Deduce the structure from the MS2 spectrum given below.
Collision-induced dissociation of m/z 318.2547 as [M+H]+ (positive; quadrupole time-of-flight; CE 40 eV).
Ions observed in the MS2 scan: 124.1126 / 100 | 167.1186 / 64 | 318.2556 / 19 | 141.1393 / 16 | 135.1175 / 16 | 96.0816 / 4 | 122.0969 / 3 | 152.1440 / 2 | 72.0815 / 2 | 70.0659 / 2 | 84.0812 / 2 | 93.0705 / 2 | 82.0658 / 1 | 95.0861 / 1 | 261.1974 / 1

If [M+H]+ is correct, the neutral compound is 318.2547 - 1.0073 = 317.2474 Da.
Within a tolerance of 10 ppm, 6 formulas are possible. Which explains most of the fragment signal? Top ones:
C16H32FN3O2 -1.4 ppm, 60%
C19H31N3O +2.2 ppm, 99%
C12H28FN9 +7.1 ppm, 69%
C16H35N3OS -8.4 ppm, 60%
C19H31N3O accounts for m/z 167.1186 as C9H15N2O+, something the runner-up C12H28FN9 cannot do.
Fragment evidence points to C19H31N3O; deviation +2.2 ppm, 6 rings plus double bonds.
Annotated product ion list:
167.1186 C9H15N2O+, loss of C10H17N
141.1393 C8H17N2+, loss of C11H15NO
135.1175 C10H15+, loss of C9H17N3O
124.1126 C8H14N+, loss of C11H18N2O
96.0816 C6H10N+, loss of C13H22N2O
Bond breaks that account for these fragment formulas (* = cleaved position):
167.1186 *C(=O)NC1CCN(C2CC2)CC1
141.1393 *NC1CCN(C2CC2)CC1
135.1175 *C1C2CC3CC(C2)CC1C3
124.1126 *C1CCN(C2CC2)CC1
Structure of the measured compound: 1-(adamantan-2-yl)-3-(1-cyclopropylpiperidin-4-yl)urea, C19H31N3O, O=C(NC1CCN(C2CC2)CC1)NC1C2CC3CC(C2)CC1C3.
Isomeric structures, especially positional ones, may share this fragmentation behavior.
